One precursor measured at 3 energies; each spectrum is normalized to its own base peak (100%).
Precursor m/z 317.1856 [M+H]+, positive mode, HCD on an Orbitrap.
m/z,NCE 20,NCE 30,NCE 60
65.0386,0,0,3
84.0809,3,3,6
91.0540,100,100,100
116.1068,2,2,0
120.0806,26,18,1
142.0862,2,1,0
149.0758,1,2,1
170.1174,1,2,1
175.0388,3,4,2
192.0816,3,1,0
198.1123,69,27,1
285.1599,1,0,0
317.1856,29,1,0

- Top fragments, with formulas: 198.1123 C10H16NO3+, 120.0806 C8H10N+, 91.0540 C7H7+
- Chemical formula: C18H24N2O3
- Compound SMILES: c1ccccc1CN1CC(C(=O)N2CCCC(OC)C2)CC1=O
